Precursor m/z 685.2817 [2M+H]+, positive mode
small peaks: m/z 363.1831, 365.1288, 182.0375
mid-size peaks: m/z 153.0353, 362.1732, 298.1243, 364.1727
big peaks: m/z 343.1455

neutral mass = 342.1380
formula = C19H19FN2O3
smiles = COc1ccc(F)cc1C(=O)N1CCC(C(N)=O)(c2ccccc2)C1
instrument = Bruker timsTOF Pro 2
collision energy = 40 eV
ccs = 258.5
